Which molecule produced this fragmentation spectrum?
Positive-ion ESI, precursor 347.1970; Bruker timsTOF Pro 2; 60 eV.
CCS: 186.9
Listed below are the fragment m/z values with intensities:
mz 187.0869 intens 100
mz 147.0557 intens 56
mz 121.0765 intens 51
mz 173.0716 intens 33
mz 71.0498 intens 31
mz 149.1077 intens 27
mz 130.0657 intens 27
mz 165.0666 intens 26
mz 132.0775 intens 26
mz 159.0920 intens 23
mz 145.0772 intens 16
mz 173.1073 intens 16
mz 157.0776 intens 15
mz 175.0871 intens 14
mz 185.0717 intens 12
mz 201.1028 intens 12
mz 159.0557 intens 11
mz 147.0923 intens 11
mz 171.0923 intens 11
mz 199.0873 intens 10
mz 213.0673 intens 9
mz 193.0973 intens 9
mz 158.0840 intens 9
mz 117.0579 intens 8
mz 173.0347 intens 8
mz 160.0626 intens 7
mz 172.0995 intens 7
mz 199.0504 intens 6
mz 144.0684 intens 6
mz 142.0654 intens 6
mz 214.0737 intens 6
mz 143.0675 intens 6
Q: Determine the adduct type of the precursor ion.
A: [M+H]+
Q: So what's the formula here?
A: C19H26N2O4
Q: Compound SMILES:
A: CC(C)(C)OC(=O)Nc1cccc2c1CCCN2C(=O)C1CCCO1
